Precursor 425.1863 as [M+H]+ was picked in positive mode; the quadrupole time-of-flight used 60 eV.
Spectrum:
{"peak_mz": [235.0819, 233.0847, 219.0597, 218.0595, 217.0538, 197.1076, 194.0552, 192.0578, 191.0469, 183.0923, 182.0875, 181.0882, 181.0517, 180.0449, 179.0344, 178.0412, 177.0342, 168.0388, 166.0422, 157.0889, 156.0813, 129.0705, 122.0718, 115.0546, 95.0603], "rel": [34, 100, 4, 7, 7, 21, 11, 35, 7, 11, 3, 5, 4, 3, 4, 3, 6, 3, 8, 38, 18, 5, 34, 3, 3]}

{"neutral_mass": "424.1778", "formula": "C22H25ClN6O", "smiles": "Cc1ccc(-n2nc(C)c(CC(=O)N3CCN(c4ncccn4)CC3)c2C)cc1Cl"}
